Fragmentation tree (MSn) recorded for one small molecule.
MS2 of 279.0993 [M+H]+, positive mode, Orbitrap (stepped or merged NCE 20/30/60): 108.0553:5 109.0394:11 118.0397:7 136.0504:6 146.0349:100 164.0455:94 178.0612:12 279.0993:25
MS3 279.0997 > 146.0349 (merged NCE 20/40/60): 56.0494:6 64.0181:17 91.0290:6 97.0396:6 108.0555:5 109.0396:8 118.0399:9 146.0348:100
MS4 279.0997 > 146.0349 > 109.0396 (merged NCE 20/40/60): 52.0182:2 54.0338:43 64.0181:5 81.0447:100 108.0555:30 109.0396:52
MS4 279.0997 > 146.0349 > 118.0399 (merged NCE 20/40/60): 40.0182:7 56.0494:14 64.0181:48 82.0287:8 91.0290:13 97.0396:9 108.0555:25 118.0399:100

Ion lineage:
C14H11N6O+ -(C7H7N3)-> C7H4N3O+ -(CO)-> C6H4N3+
What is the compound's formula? C14H10N6O
Output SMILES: c1nn2cccnc2c1C(=O)Nc1ccc2cn[nH]c2c1
